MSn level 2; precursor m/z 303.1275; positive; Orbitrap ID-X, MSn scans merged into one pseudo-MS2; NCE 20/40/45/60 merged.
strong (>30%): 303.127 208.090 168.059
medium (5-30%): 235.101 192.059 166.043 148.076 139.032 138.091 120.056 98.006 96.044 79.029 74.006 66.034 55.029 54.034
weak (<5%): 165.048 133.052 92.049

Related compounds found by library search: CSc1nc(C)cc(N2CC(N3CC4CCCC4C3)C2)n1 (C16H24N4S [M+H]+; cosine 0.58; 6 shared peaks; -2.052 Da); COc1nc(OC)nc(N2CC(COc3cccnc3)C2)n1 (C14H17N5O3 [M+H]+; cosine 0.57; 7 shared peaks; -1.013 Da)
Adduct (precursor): [M+H]+
Computed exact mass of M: 302.1201
Candidate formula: C15H18N4OS
Major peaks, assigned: 208.090 C10H14N3S+, 192.059 C9H10N3S+, 168.059 C7H10N3S+, 148.076 C9H10NO+, 139.032 C6H7N2S+, 138.091 C8H12NO+, 120.056 C6H6N3+, 66.034 C4H4N+
Write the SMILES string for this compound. CSc1nc(C)cc(N2CC(COc3cccnc3)C2)n1
